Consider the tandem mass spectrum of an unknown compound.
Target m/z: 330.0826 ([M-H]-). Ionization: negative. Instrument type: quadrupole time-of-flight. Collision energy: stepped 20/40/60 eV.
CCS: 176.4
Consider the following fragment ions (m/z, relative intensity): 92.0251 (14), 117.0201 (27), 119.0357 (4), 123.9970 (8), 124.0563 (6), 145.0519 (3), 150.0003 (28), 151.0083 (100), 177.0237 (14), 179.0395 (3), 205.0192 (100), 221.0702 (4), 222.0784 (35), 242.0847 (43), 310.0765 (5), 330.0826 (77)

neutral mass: 331.0903
precursor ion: C15H13FN5OS-
fragments: 310.0765 C15H12N5OS-; 205.0192 C8H5N4OS-; 177.0237 C7H5N4S-; 151.0083 C5H3N4S-; 124.0563 C7H7FN-; 119.0357 C5H3N4-; 117.0201 C5HN4-
neutral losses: FH (hydrogen fluoride) to 310.0765
formula: C15H14FN5OS
rdbe: 11
groups: amide, thioether, benzene ring, imidazole, pyrimidine, aryl fluoride
smiles: Cc1ccc(NC(=O)C(C)Sc2ncnc3[nH]cnc23)c(F)c1
